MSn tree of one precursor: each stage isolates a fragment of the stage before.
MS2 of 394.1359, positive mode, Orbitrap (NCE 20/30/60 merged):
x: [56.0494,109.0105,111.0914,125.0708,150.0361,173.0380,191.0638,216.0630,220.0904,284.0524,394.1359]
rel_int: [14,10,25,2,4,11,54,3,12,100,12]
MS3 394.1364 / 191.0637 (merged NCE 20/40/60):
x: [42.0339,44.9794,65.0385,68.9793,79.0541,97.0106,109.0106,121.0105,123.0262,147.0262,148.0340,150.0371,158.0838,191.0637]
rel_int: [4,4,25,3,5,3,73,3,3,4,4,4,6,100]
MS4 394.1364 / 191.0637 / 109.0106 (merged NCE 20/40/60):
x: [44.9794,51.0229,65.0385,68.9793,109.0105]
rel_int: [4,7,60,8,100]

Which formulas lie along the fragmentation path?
C17H24N5O2S2+, minus C7H13N3O2S gives C10H11N2S+
- Anyone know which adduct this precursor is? [M+H]+
- Which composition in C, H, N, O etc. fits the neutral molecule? C17H23N5O2S2
- Annotated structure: Cc1nn(CCNS(=O)(=O)c2c(C)nn(C)c2C)c(C)c1-c1ccsc1
